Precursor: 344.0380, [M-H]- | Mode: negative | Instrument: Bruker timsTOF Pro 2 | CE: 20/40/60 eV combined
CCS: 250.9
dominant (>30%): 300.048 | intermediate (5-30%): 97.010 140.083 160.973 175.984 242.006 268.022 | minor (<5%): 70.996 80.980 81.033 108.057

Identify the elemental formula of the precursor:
C12H14N3O5S2-
What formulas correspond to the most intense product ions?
300.048 C11H14N3O3S2-, 268.022 C10H10N3O2S2-, 242.006 C8H8N3O2S2-, 175.984 C5H6NO2S2-, 160.973 C5H5O2S2-
Identify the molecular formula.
C12H15N3O5S2
From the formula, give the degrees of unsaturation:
7
Inferred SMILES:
COCCn1ccc(NS(=O)(=O)c2cc(C)c(C(=O)O)s2)n1
